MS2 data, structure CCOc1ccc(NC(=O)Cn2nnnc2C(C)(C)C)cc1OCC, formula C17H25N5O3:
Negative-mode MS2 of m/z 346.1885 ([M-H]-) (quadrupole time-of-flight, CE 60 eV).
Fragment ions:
93.0337 : 21; 94.0300 : 48; 97.0774 : 443; 99.0816 : 82; 105.0213 : 188; 107.0146 : 40;
118.0298 : 28; 121.0171 : 527; 122.0253 : 295; 125.0841 : 607 [C5H9N4-]; 133.0171 : 166; 134.0245 : 81;
146.0235 : 20; 147.0332 : 354; 148.0408 : 107 [C8H6NO2-]; 149.0120 : 999; 150.0195 : 806; 161.0361 : 36;
175.0291 : 30; 176.0722 : 30 [C10H10NO2-]
